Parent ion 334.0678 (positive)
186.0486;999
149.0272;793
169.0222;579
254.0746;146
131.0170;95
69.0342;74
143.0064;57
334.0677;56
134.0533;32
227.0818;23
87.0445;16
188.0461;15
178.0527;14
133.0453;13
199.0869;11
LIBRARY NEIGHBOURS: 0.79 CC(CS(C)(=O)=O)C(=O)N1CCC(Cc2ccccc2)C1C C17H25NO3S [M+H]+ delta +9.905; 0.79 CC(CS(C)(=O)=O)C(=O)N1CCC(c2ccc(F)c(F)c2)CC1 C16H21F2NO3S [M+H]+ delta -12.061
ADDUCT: [M+H]+
NEUTRAL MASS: 333.0602
FORMULA: C14H17ClFNO3S
FRAGMENTS: 254.0746 C13H14ClFNO+, 186.0486 C9H10ClFN+, 169.0222 C9H7ClF+, 149.0272 C5H9O3S+, 143.0064 C7H5ClF+, 134.0533 C9H7F+, 69.0342 C4H5O+
SMILES: c1c(C2CC2NC(=O)C(C)CS(C)(=O)=O)ccc(Cl)c1F
NAME: N-[(1R,2S)-2-(4-chloro-3-fluorophenyl)cyclopropyl]-3-methanesulfonyl-2-methylpropanamide
INSTRUMENT: Bruker timsTOF Pro 2
COLLISION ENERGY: 20 eV
CCS: 180.9
